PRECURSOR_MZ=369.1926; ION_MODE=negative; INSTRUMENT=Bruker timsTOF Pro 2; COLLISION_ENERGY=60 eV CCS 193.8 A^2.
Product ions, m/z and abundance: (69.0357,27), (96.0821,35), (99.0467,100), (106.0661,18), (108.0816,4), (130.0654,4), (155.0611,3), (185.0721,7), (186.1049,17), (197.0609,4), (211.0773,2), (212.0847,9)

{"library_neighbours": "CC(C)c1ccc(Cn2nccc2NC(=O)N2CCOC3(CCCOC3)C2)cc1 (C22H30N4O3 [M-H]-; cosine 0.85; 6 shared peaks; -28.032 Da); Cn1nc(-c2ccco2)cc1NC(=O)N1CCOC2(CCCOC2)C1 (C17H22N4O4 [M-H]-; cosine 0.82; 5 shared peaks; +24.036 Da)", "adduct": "[M-H]-", "formula": "C20H26N4O3", "precursor_ion": "C20H25N4O3-", "smiles": "Cc1ccc(-n2nc(C)cc2NC(=O)N2CCOC3(CCCOC3)C2)cc1"}
